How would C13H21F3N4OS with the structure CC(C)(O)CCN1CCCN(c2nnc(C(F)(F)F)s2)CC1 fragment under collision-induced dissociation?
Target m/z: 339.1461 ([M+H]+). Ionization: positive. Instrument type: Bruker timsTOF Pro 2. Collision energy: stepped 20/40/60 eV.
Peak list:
DOMINANT, > 30 %	210.032 [C6H7F3N3S+],222.032 [C7H7F3N3S+],265.073 [C9H12F3N4S+],339.146 [C13H22F3N4OS+]
INTERMEDIATE, 5–30 %	182.001 [C4H3F3N3S+],236.047 [C8H9F3N3S+],253.073 [C8H12F3N4S+],321.136 [C13H20F3N4S+]
MINOR, ≤ 5 %	70.066 [C4H8N+],196.016 [C5H5F3N3S+],208.016 [C6H5F3N3S+],220.016 [C7H5F3N3S+]
